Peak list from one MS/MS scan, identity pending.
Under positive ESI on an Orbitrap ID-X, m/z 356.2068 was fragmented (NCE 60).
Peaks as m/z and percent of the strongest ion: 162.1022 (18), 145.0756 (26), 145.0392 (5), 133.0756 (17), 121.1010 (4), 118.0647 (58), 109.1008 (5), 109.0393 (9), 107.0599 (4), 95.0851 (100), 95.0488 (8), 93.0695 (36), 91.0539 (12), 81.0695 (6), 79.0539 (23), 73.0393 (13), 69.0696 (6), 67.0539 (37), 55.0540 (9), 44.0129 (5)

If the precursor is [M+H]+, then M = 356.2068 - 1.0073 = 355.1995 Da.
5 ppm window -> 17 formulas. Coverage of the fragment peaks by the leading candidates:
C18H29NO6 +0.1 ppm, 77%
C14H26ClN9 -1.3 ppm, 90%
C17H24F3N5 +3.2 ppm, 90%
C19H25N5O2 -3.7 ppm, 100%
m/z 95.0488 is explained by C19H25N5O2 as C6H7O+; no subformula of C14H26ClN9 matches it.
The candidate C19H25N5O2 wins on explained fragment intensity; error -3.7 ppm, RDBE 10.
Observed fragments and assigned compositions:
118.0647 C8H8N+, loss of C11H18N4O2
95.0851 C7H11+, loss of C12H15N5O2
93.0695 C7H9+, loss of C12H17N5O2
91.0539 C7H7+, loss of C12H19N5O2
79.0539 C6H7+, loss of C13H19N5O2
67.0539 C5H7+, loss of C14H19N5O2
55.0540 C4H7+, loss of C15H19N5O2
Parts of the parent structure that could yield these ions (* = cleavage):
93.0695 *c1ccc(C)cc1
91.0539 *c1ccc(C)cc1
79.0539 *c1ccc(*)cc1
The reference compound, Cc1ccc(-c2nnn(CC(=O)NC3CCCC34CCOCC4)n2)cc1, has the formula C19H25N5O2.
